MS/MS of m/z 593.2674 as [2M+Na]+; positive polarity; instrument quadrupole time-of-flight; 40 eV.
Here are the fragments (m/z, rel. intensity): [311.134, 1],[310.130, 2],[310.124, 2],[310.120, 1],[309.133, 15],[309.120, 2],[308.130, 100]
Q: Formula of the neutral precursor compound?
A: C14H23NO3S
Q: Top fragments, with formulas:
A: 308.130 C14H23NNaO3S+
Q: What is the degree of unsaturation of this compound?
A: 4
